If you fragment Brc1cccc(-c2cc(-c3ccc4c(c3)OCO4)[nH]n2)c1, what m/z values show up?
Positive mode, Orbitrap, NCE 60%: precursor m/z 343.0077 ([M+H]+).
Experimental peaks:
104.049 7
132.044 3
135.044 6
152.062 12
177.070 9
178.078 100
179.073 3
181.960 5
205.076 6
206.084 9
234.080 5
256.997 11
263.082 18
264.090 24
285.003 56
312.998 4
